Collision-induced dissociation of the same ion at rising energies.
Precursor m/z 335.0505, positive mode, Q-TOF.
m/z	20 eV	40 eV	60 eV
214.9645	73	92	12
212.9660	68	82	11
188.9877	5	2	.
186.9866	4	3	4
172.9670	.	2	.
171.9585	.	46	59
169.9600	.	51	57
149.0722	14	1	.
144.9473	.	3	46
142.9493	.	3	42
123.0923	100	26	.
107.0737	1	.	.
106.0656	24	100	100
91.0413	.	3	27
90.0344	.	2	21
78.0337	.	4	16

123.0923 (C7H11N2+) is most intense at low collision energy but is overtaken by 106.0656 (C7H8N+) at high collision energy.
{"adduct": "[M+H]+", "fragments": "212.9660 C7H6BrN2O+; 169.9600 C6H5BrN+; 149.0722 C8H9N2O+; 123.0923 C7H11N2+; 106.0656 C7H8N+; 91.0413 C6H5N+; 90.0344 C6H4N+; 78.0337 C5H4N+", "formula": "C14H15BrN4O", "smiles": "Cc1nc(NC(=O)NC(C)c2ccccn2)ccc1Br"}
